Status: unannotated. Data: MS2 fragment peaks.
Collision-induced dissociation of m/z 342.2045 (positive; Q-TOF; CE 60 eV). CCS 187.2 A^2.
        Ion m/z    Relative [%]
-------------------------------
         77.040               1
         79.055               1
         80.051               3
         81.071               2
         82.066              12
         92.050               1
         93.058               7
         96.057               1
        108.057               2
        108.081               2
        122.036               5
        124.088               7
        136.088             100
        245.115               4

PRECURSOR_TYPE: [M+H]+. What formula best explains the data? C17H23N7O. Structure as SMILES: c1c(NC(=O)N2CCC=C(C)C2)cnn1Cc1nnc2n1CCCC2.
